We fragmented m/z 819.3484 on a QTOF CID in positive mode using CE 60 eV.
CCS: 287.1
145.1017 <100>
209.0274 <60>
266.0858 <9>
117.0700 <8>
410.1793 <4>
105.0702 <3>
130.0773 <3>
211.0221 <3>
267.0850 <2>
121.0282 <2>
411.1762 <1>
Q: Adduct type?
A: [2M+H]+
Q: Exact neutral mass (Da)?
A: 409.1712
Q: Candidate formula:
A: C24H27NO3S
Q: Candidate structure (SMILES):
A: Cc1ccccc1C1CC(N(C(=O)c2ccc(S(=O)(=O)C3CC3)cc2)C2CC2)C1
